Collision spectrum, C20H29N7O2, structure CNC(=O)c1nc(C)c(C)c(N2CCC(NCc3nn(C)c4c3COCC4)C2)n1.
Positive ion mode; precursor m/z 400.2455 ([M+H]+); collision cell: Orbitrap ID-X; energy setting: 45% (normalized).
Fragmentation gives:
151.0866 <100%> [C8H11N2O+]; 153.1023 <20%> [C8H13N2O+]; 121.0760 <14%> [C7H9N2+]; 233.1401 <4%> [C12H17N4O+]; 68.0493 <3%> [C4H6N+]; 96.0443 <3%>; 231.1244 <2%> [C12H15N4O+]
